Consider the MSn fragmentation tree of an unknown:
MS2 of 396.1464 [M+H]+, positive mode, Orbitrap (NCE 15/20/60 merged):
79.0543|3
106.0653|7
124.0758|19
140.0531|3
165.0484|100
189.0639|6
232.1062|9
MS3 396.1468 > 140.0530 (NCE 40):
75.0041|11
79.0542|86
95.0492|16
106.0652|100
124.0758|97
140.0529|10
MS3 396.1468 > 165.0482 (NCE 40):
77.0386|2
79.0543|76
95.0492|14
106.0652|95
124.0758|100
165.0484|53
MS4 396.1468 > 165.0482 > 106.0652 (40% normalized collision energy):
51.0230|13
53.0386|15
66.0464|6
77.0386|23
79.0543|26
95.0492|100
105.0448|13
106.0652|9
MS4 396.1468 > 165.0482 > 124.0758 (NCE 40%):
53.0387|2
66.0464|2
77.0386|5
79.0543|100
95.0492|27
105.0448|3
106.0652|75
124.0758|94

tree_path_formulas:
C18H21F3N5S+ -(C10H12F3N3)-> C8H9N2S+ -(CHNS)-> C7H8N+
Predicted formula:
C18H20F3N5S
Compound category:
Diazinanes / Piperazines
Write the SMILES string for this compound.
N1(c2ccc(C(F)(F)F)cn2)CCN(C(=S)Nc2cc(C)cc(C)n2)CC1
